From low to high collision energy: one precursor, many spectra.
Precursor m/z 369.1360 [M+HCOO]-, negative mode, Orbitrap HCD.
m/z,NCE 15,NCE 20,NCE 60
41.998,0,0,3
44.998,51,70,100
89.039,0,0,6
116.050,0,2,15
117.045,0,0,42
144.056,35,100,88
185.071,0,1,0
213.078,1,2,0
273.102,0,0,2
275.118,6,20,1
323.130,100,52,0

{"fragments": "323.130 C18H16FN4O-, 144.056 C8H6N3-", "formula": "C18H17FN4O", "smiles": "c1(C(=O)NCCn2cc(-c3ccccc3)nn2)cccc(C)c1F"}
